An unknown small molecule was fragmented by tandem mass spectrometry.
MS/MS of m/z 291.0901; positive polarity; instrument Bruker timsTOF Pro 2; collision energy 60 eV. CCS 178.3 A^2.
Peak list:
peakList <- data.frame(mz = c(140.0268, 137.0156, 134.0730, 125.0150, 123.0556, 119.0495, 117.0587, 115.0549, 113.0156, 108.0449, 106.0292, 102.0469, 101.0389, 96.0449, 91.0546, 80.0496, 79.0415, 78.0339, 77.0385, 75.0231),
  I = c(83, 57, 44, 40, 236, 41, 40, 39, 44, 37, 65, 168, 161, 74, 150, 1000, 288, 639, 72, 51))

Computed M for [M+H]+: 291.0901 - 1.0073 = 290.0828
There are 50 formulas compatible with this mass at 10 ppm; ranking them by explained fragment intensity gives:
C10H12F2N4O4 +0.6 ppm, 100%
C15H15ClN2O2 +2.1 ppm, 100%
C14H15N2O3P +2.7 ppm, 100%
C13H11FN4O3 +4.5 ppm, 100%
C8H9F3N8O -8.0 ppm, 100%
The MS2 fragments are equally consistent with C15H15ClN2O2 and with C10H12F2N4O4; C15H15ClN2O2 is the formula (+2.1 ppm, RDBE 9).
Top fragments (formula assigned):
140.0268 C7H7ClN+, loss of C8H9NO2
123.0556 C6H7N2O+, loss of C9H9ClO
102.0469 C8H6+, loss of C7H10ClN2O2
101.0389 C8H5+, loss of C7H11ClN2O2
91.0546 C7H7+, loss of C8H9ClN2O2; benzyl/tropylium
80.0496 C5H6N+, loss of C10H10ClNO2
79.0415 C5H5N+, loss of C10H11ClNO2
78.0339 C5H4N+, loss of C10H12ClNO2
77.0385 C6H5+, loss of C9H11ClN2O2; phenyl
Proposed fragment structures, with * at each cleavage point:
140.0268 *NC(*)c1ccc(Cl)cc1
123.0556 *NC(=O)c1cccnc1
80.0496 *c1cccnc1
79.0415 *c1cccnc1
In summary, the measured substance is COCC(NC(=O)c1cccnc1)c1ccc(Cl)cc1, of composition C15H15ClN2O2.
